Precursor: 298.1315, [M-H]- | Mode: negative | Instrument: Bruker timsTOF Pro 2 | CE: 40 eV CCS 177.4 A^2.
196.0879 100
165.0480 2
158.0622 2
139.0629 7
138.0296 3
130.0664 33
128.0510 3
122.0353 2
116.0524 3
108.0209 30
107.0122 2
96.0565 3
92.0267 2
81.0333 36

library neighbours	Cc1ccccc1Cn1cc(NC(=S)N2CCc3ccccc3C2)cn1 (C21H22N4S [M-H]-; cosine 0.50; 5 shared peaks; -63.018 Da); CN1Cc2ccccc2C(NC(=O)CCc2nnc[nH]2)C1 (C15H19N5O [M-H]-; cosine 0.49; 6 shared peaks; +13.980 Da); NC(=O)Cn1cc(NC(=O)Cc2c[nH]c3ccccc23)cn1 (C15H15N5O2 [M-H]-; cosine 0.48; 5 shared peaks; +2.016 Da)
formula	C15H17N5O2
precursor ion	C15H16N5O2-
smiles	c1(NC(=O)N2CCc3ccccc3C2)cnn(CC(N)=O)c1
name	N-[1-(carbamoylmethyl)-1H-pyrazol-4-yl]-1,2,3,4-tetrahydroisoquinoline-2-carboxamide
